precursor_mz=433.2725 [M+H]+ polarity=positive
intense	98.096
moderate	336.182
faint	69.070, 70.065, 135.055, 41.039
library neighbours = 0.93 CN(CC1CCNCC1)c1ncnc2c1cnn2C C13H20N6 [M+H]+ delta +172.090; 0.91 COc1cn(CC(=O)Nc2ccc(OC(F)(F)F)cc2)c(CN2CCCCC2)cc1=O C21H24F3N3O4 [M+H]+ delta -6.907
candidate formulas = C24H37ClN4O (-0.8 ppm), C16H39Cl2FN8 (-1.5 ppm), C21H37F5O3 (-2.5 ppm), C25H32N6O (+3.4 ppm); 35 CHNOPSFCl formulas within 5 ppm
formula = C25H32N6O
precursor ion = C25H33N6O+
fragments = 336.182 C19H22N5O+, 98.096 C6H12N+, 70.065 C4H8N+, 69.070 C5H9+
smiles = CN1CCN(c2ccc(-n3cc(-c4ccncc4OCC4CCNCC4)cn3)cc2)CC1
name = MELK-8a
instrument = Orbitrap ID-X, MSn scans merged into one pseudo-MS2
collision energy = stepped or merged NCE 20/30/40/60
